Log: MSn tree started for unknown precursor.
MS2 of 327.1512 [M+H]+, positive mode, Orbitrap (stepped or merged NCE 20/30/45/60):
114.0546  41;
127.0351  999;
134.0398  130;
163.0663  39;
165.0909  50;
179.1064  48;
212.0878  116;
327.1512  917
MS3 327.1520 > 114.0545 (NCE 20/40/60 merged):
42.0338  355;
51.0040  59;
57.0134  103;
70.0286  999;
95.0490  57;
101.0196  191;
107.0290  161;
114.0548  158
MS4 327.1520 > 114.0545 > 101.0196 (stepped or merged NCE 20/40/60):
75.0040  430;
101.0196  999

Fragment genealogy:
C16H21F2N2O3+ -(C11H13F2NO)-> C5H8NO2+
FORMULA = C16H20F2N2O3
NAME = 4-[(3,4-difluorophenyl)methyl]-2-(morpholine-4-carbonyl)morpholine
SMILES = O=C(C1CN(Cc2ccc(F)c(F)c2)CCO1)N1CCOCC1
